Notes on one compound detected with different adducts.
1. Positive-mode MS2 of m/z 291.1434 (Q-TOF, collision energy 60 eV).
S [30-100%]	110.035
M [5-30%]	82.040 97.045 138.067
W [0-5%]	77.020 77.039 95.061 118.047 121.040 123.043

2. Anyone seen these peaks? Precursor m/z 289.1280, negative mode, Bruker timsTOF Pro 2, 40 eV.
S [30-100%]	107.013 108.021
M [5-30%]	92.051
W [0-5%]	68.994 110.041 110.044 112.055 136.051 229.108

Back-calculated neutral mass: 290.1361 from 291.1434 as [M+H]+, 290.1353 from 289.1280 as [M-H]-.
Question: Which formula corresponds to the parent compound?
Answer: C12H17F3N4O
Question: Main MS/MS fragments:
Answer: from the [M+H]+ precursor, 138.067 C6H8N3O+, 110.035 C4H4N3O+, 97.045 C6H6F+, 82.040 C3H4N3+, 77.020 C3H3F2+
Question: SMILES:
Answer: CCn1cc(NC(=O)N2CCC(C(F)(F)F)CC2)cn1
